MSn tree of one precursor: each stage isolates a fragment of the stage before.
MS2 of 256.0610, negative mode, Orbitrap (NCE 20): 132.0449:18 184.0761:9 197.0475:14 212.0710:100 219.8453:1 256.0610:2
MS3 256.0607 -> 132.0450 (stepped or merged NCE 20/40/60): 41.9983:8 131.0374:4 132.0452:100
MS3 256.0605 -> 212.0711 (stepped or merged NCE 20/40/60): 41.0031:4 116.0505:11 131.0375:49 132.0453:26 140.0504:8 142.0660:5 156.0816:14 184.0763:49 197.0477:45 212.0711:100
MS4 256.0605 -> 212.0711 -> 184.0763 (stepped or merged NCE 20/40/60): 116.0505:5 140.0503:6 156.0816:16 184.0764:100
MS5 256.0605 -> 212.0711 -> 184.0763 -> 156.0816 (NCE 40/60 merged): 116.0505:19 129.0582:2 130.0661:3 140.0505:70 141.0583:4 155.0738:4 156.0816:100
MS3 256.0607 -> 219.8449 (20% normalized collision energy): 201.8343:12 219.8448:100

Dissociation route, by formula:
C14H10NO4- -(C6H4O3)-> C8H6NO-
C14H10NO4- -(CO2)-> C13H10NO2- -(CO)-> C12H10NO- -(CO)-> C11H10N-
{"adduct": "[M-H]-", "formula": "C14H11NO4", "smiles": "O=C(O)c1occc1CN1C(=O)Cc2ccccc21"}
